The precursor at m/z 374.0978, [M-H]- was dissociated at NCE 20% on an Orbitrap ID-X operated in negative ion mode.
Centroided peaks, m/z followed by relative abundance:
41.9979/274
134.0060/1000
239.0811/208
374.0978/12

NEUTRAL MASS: 375.1041
PRECURSOR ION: C21H16N3O2S-
FRAGMENTS: 41.9979 CNO-
DIAGNOSTIC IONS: 41.9979 = cyanate
FORMULA: C21H17N3O2S
RDBE: 15
GROUPS: amide, benzene ring, thiazole
SMILES: O=C(NCCNC(=O)c1cccc2ccccc12)c1nc2ccccc2s1
